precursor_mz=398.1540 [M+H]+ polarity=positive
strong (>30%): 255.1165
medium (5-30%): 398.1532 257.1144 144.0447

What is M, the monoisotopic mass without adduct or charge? 397.1460
Which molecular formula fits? C21H23N3O3S
Determine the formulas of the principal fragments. 255.1165 C12H19N2O2S+, 144.0447 C9H6NO+
What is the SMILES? Cc1ccc(S(=O)(=O)N2CCCN(C(=O)c3c[nH]c4ccccc34)CC2)cc1
Common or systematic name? 3-[4-(4-methylbenzenesulfonyl)-1,4-diazepane-1-carbonyl]-1H-indole
Instrument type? Bruker timsTOF Pro 2
Collision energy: 20 eV
CCS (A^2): 193.0
